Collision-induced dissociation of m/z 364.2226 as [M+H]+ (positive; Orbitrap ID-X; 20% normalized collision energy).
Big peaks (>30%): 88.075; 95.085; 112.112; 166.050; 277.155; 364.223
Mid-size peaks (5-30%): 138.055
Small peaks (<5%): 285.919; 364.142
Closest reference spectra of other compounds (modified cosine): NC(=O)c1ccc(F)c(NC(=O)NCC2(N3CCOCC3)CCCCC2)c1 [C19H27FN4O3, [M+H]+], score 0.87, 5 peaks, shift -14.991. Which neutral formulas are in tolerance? C19H29N3O4 (-1.3 ppm), C20H30FN3S (+2.4 ppm), C12H26F5N7 (-4.6 ppm); 14 CHNOPSFCl formulas within 5 ppm. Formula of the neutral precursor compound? C19H29N3O4. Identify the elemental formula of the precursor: C19H30N3O4+. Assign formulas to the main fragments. 277.155 C15H21N2O3+; 112.112 C7H14N+; 88.075 C4H10NO+. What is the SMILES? CC(NC(=O)c1ccoc1)C(=O)NCC1(N2CCOCC2)CCCCC1.
